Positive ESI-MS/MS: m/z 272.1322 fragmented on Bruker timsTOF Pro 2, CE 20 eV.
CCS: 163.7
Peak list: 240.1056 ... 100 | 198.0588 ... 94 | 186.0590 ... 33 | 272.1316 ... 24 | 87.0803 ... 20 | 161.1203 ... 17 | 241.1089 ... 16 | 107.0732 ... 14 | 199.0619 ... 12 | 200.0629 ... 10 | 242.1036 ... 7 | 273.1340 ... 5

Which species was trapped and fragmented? [M+H]+
Assigned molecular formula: C13H21NO3S
What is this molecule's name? 3-methanesulfonyl-N-(1-methoxybutan-2-yl)-4-methylaniline
Any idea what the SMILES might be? CCC(COC)Nc1ccc(C)c(S(C)(=O)=O)c1
